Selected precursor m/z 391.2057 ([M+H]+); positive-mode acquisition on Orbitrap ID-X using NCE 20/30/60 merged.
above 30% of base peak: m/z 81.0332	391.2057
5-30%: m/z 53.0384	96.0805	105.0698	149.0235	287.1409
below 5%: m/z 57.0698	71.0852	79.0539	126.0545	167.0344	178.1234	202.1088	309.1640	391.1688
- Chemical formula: C21H30N2O3S
- Anyone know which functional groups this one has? tertiary amine, sulfonamide, benzene ring, piperidine, furan
- Propose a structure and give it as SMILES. Cc1cc(C)c(C)c(S(=O)(=O)NCC2CCN(Cc3ccco3)CC2)c1C
